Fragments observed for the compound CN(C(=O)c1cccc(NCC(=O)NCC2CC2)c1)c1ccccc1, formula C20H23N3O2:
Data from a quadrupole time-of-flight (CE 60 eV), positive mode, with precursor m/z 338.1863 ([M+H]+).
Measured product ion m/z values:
77.0391:27 78.0343:22 79.0544:11 104.0502:100 106.0660:33 132.0455:69 134.0607:9 184.0757:7
CCS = 184.8
